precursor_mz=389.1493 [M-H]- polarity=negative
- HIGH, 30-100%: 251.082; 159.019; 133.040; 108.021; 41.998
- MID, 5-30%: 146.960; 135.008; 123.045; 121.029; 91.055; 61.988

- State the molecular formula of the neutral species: C23H22N2O4
- Determine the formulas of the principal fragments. 251.082 C15H11N2O2-; 159.019 C8H3N2O2-; 133.040 C7H5N2O-; 123.045 C7H7O2-; 41.998 CNO-
- RDBE: 14
- Proposed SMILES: c1(NC(=O)c2c(OC)cccc2OC)cccc(NC(=O)c2ccccc2C)c1
- Instrument: Orbitrap ID-X
- CE: NCE 60%
